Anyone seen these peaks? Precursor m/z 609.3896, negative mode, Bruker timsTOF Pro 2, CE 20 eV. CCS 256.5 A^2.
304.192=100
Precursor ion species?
[2M-H]-
Anyone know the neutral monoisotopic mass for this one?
305.1991
Which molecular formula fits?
C18H27NO3
How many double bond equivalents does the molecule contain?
6
